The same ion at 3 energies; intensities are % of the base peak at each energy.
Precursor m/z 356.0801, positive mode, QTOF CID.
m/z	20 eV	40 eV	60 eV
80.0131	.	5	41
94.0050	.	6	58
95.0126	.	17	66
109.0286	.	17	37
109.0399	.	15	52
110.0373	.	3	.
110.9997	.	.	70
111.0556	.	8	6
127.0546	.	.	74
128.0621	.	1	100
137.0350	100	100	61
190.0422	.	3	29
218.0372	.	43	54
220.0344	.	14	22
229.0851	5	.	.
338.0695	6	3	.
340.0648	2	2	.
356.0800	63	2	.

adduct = [M+H]+
fragments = 218.0372 C12H9ClNO+, 190.0422 C11H9ClN+, 137.0350 C6H5N2O2+, 110.9997 C6H4Cl+, 109.0399 C5H5N2O+, 80.0131 C4H2NO+
formula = C18H14ClN3O3
smiles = Cn1nc(C(=O)Nc2ccc(Oc3ccccc3Cl)cc2)ccc1=O
